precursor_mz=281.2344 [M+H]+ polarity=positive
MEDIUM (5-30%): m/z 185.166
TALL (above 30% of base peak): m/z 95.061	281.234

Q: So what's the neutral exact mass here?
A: 280.2263
Q: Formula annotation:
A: C15H28N4O
Q: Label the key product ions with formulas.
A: 185.166 C10H21N2O+; 95.061 C5H7N2+
Q: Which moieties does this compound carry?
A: alcohol, tertiary amine, piperazine, pyrazole
Q: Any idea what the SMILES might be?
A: Cn1cc(CN2CCN(CC(O)C(C)(C)C)CC2)cn1
Q: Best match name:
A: 3,3-dimethyl-1-{4-[(1-methyl-1H-pyrazol-4-yl)methyl]piperazin-1-yl}butan-2-ol
Q: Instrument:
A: Bruker timsTOF Pro 2
Q: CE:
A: 20/40/60 eV combined
Q: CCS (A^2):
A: 176.1
